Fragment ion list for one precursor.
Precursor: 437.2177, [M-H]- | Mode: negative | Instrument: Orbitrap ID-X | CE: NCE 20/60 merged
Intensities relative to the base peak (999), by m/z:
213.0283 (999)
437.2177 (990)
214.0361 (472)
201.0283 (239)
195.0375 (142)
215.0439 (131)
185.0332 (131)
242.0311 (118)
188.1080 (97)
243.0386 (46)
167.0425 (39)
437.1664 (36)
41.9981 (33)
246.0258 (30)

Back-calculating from [M-H]-, 437.2177 + 1.0073 yields a neutral mass of 438.2250 Da.
Considering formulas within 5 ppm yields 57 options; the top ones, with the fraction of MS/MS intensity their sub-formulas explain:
C23H33F2N2O2P +0.5 ppm, 100%
C22H29F3N4O2 +1.6 ppm, 100%
C20H34N6OS2 +3.3 ppm, 99%
The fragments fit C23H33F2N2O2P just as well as C22H29F3N4O2, but the true formula is C22H29F3N4O2 (+1.6 ppm, RDBE 9).
Product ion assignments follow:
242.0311 C10H5F3N2O2-, loss of C12H23N2
215.0439 C9H6F3N2O-, loss of C13H22N2O
214.0361 C9H5F3N2O-, loss of C13H23N2O
213.0283 C9H4F3N2O-, loss of C13H24N2O
201.0283 C8H4F3N2O-, loss of C14H24N2O
195.0375 C9H5F2N2O-, loss of C13H23FN2O
185.0332 C8H4F3N2-, loss of C14H24N2O2
Cleavage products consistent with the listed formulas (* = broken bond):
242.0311 *C(=O)N1CC(=O)Nc2cc(C(F)(F)F)ccc21
215.0439 *N1CC(=O)Nc2cc(C(F)(F)F)ccc21
214.0361 *N1CC(=O)Nc2cc(C(F)(F)F)ccc21
213.0283 *N1CC(=O)Nc2cc(C(F)(F)F)ccc21
What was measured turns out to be c12ccc(C(F)(F)F)cc1NC(=O)CN2C(=O)C(C)N1CCCC2(CCN(C)CC2)C1, i.e. C22H29F3N4O2.
